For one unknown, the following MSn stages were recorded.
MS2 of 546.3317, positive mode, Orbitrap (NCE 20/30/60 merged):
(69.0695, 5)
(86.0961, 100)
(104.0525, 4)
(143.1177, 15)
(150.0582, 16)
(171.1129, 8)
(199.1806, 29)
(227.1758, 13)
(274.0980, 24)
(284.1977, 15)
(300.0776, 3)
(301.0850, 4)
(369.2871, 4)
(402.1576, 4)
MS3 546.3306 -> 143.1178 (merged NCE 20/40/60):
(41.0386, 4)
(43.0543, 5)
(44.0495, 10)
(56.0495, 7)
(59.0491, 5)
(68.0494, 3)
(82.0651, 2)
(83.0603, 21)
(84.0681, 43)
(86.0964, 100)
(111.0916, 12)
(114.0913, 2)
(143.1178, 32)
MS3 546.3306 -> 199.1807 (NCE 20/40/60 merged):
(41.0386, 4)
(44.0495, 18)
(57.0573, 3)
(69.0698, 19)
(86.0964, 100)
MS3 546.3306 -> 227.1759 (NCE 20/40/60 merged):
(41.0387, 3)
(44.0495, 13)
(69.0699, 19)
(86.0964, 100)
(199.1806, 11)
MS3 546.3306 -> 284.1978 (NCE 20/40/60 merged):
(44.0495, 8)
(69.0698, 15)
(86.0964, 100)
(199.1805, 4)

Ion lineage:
C25H48N5O6S+ -(C18H33N3O5S)-> C7H15N2O+
C25H48N5O6S+ -(C14H25N3O5S)-> C11H23N2O+
C25H48N5O6S+ -(C13H25N3O4S)-> C12H23N2O2+
C25H48N5O6S+ -(C11H22N2O3S)-> C14H26N3O3+
Question: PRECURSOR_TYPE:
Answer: [M+H]+
Question: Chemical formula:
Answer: C25H47N5O6S
Question: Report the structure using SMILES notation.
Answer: O=C(O)C(CCSC)NC(=O)C(CC(C)C)NC(=O)CNC(=O)C(NC(=O)C(N)C(C)CC)C(C)CC
